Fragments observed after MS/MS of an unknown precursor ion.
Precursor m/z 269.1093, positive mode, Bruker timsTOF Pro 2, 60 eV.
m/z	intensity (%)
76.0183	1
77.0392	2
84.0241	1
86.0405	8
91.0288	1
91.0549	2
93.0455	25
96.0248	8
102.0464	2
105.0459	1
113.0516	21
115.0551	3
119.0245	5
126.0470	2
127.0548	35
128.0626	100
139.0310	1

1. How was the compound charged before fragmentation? [M+H]+
2. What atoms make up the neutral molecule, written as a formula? C16H13FN2O
3. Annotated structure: O=C(Nc1ccc(F)nc1)C1C2Cc3ccccc3C21
